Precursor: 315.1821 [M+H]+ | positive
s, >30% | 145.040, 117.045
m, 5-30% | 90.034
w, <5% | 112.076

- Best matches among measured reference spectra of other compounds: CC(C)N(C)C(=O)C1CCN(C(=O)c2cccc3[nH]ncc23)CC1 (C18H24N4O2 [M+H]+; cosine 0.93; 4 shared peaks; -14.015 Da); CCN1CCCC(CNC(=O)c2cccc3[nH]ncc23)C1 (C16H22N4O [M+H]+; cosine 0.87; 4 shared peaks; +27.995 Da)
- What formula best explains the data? C17H22N4O2
- Precursor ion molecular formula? C17H23N4O2+
- Annotate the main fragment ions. 145.040 C8H5N2O+; 117.045 C7H5N2+; 90.034 C6H4N+
- Structure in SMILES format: CCCNC(=O)C1CCN(C(=O)c2cccc3[nH]ncc23)CC1
- What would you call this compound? 1-(1H-indazole-4-carbonyl)-N-propylpiperidine-4-carboxamide
- Instrument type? Bruker timsTOF Pro 2
- Collision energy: 40 eV
- CCS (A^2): 178.7
